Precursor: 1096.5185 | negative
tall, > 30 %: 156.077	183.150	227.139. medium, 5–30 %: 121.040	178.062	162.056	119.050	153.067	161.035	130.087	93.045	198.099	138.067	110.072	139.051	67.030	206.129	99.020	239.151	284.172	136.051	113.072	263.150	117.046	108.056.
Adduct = [M+HCOO]-
Formula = C52H69N13O11
Smiles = CCC(C)C(NC(=O)C1CCCN1C(=O)C(Cc1cnc[nH]1)NC(=O)C(CCCCNC(=O)C(CCCN=C(N)N)NC(=O)OCc1ccccc1)NC(=O)C(Cc1ccc(O)cc1)NC(=O)c1cccnc1)C(=O)O
Instrument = Orbitrap ID-X
Collision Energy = NCE 60%
